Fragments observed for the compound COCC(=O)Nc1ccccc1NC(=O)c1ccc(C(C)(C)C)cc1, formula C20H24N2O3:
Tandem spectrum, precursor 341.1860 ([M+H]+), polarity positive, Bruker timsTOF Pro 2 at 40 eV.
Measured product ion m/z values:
intense [30-100%] at m/z 161.0966.
moderate [5-30%] at m/z 133.1015 146.0731.
faint [0-5%] at m/z 91.0543 105.0701 118.0779.
